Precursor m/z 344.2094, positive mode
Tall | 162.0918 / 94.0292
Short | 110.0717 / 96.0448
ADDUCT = [M+H]+
CANDIDATE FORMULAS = C17H30ClN3O2 (-1.5 ppm), C18H25N5O2 (+3.8 ppm), C13H25F4N5O (+7.6 ppm), C12H30FN5O3S (-9.4 ppm); 26 CHNOPSFCl formulas within 10 ppm
FORMULA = C18H25N5O2
FRAGMENTS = 162.0918 C10H12NO+; 110.0717 C5H8N3+; 94.0292 C5H4NO+
GROUPS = amide; methoxy; pyrrolidine
NAME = 3-[(2S,4R)-1-(1-cyclopentyl-1H-pyrrole-2-carbonyl)-4-methoxypyrrolidin-2-yl]-4-methyl-4H-1,2,4-triazole
SMILES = O=C(c1cccn1C1CCCC1)N1CC(OC)CC1c1nncn1C
INSTRUMENT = Bruker timsTOF Pro 2
COLLISION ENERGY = 40 eV
CCS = 185.4
